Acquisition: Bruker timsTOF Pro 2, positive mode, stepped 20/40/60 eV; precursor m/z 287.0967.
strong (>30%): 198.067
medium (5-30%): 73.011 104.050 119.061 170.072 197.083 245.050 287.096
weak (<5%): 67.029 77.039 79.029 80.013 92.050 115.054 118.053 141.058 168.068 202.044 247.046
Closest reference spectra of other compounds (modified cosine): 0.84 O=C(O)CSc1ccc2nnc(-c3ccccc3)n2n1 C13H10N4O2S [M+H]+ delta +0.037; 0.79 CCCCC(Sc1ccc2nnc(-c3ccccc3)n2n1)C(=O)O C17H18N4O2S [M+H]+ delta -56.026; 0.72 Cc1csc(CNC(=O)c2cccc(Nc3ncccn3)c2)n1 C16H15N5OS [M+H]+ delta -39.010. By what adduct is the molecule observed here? [M+H]+. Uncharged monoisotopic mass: 286.0888. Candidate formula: C14H14N4OS. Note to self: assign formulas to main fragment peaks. 197.083 C11H9N4+; 77.039 C6H5+; 73.011 C3H5S+. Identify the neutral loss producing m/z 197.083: C3H6OS. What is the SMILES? CC(CO)Sc1ccc2nnc(-c3ccccc3)n2n1.
